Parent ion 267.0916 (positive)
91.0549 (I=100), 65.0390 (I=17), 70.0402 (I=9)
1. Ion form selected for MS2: [M+H]+
2. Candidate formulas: C9H8F2N8 (+1.2 ppm), C11H20ClO3P (+1.7 ppm), C11H14N4O2S (+2.2 ppm), C10H19ClN2O2S (-4.7 ppm); 24 CHNOPSFCl formulas within 10 ppm
3. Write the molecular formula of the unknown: C11H14N4O2S
4. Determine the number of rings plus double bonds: 7
5. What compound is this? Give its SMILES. Cc1ccc(S(=O)(=O)NCCn2cncn2)cc1
6. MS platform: Bruker timsTOF Pro 2
7. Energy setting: 60 eV
8. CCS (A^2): 159.2
